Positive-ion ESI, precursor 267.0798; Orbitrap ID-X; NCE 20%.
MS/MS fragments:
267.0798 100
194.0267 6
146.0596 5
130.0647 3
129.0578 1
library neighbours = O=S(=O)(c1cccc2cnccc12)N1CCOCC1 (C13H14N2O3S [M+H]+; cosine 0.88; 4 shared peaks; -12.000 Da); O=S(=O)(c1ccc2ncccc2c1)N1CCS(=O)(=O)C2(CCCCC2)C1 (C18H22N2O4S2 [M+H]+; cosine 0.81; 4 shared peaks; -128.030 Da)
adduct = [M+H]+
formula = C12H14N2O3S
rdbe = 7
smiles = COCCNS(=O)(=O)c1cccc2cnccc12
